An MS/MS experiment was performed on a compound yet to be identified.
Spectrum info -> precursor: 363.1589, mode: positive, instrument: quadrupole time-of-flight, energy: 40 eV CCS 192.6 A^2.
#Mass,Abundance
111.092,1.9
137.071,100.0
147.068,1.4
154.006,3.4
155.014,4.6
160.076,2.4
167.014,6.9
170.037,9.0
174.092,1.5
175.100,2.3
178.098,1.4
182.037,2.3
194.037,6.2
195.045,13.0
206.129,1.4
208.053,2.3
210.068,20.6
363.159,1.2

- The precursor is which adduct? [M+H]+
- Suggest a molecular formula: C18H23ClN4O2
- Substructures: amide; methoxy; aniline nitrogen; benzene ring; pyrrolidine; pyrazole; aryl chloride
- SMILES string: CCc1cc(C(=O)NC2CCN(c3cc(Cl)ccc3OC)C2)n(C)n1
